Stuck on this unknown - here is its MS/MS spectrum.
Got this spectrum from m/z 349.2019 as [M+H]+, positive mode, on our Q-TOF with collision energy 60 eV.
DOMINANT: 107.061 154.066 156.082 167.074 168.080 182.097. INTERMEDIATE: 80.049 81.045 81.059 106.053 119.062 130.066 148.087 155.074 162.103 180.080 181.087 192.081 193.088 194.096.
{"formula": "C21H24N4O", "smiles": "COCc1nc(C)cc(N2CCC(c3ccnc4ccccc34)CC2)n1"}
